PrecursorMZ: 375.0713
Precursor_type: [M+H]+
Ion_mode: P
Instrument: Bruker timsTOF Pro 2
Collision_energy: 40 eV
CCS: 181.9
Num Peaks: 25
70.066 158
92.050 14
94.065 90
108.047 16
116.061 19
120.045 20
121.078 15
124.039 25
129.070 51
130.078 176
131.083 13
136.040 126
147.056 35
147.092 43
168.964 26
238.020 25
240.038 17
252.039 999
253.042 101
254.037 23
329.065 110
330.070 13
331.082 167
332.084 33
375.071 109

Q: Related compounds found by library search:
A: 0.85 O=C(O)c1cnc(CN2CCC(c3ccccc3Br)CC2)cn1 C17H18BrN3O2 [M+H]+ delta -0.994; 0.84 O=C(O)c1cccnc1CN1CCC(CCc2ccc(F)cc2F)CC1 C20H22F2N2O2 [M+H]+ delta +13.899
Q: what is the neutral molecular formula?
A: C18H19BrN2O2
Q: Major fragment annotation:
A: 331.082 C17H20BrN2+; 252.039 C12H15BrN+; 136.040 C7H6NO2+; 130.078 C10H10+; 70.066 C4H8N+
Q: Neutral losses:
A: CO2 (carbon dioxide) to 331.082
Q: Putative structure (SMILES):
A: O=C(O)c1cccnc1CN1CCC(c2ccccc2Br)CC1
